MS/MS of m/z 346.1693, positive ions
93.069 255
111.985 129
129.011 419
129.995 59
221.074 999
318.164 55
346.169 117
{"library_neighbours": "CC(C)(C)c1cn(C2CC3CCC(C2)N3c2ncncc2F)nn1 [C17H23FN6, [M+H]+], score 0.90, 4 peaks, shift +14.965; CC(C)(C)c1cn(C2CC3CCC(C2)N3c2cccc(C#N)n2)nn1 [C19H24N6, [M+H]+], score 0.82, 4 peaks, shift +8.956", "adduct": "[M+H]+", "candidate_formulas": "C17H23N5OS (-0.9 ppm), C12H26F2N3O4P (-2.5 ppm), C19H24ClN3O (+3.6 ppm), C12H27NO10 (-4.3 ppm), C9H22ClF2N9O (+4.7 ppm); 23 CHNOPSFCl formulas within 5 ppm", "formula": "C17H23N5OS", "fragments": "221.074 C11H13N2OS+, 129.011 C4H5N2OS+, 111.985 C4H2NOS+, 93.069 C7H9+", "smiles": "CC(C)(C)c1cn(C2CC3CCC(C2)N3C(=O)c2cscn2)nn1", "instrument": "Orbitrap ID-X", "collision_energy": "NCE 30%"}
